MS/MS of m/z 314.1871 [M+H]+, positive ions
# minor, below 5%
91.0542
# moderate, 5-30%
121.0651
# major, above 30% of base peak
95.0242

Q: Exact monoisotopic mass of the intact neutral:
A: 313.1790
Q: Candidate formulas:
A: C12H29Cl2N5 (-0.6 ppm), C18H23N3O2 (+2.5 ppm), C13H23F4N3O (+6.7 ppm); 25 CHNOPSFCl formulas within 10 ppm
Q: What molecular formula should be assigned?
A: C18H23N3O2
Q: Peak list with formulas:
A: 121.0651 C8H9O+, 95.0242 C4H3N2O+
Q: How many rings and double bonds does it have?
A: 9
Q: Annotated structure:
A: COc1ccc(CCC2CCN(C(=O)c3cc[nH]n3)CC2)cc1
Q: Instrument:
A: Bruker timsTOF Pro 2
Q: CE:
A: 60 eV
Q: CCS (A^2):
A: 181.3
